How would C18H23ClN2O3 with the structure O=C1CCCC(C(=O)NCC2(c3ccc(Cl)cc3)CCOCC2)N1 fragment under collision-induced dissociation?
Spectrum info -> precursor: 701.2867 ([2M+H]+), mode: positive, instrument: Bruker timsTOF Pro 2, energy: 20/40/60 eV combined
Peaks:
m/z	интенсивность (%)	отнесение
98.060	12	C5H8NO+
143.083	4	C6H11N2O2+
163.030	2
191.063	5	C12H12Cl+
209.072	2	C12H14ClO+
226.100	8	C12H17ClNO+
351.147	100	C18H24ClN2O3+
CCS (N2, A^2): 261.2
